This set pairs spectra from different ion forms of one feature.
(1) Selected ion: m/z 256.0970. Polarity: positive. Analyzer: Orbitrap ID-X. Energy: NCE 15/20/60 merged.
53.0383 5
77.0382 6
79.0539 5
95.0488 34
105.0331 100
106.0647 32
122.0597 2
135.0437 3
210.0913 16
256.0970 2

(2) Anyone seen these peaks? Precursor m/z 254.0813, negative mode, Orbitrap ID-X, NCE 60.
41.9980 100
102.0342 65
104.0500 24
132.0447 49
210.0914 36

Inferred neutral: 255.0897 from 256.0970 as [M+H]+, 255.0886 from 254.0813 as [M-H]-
{"formula": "C15H13NO3", "fragments": "from the [M+H]+ precursor, 210.0913 C14H12NO+, 106.0647 C7H8N+, 105.0331 C7H5O+, 79.0539 C6H7+, 77.0382 C6H5+", "class": "Benzene and substituted derivatives / Benzoic acids and derivatives", "smiles": "O=C(NC(C(=O)O)c1ccccc1)c1ccccc1", "name": "(R)-2-Benzamido-2-phenylacetic acid"}
